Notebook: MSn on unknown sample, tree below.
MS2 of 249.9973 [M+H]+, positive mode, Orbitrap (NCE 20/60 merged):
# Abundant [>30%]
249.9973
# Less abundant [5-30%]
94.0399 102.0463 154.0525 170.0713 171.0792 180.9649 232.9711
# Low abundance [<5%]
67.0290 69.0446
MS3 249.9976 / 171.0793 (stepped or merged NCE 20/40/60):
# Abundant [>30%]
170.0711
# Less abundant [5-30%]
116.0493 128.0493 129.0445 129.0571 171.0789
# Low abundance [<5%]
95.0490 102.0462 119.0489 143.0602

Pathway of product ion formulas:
C10H9BrN3+, minus Br gives C10H9N3+
Q: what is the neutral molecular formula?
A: C10H8BrN3
Q: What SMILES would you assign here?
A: Nc1nccc(-c2ccc(Br)cc2)n1
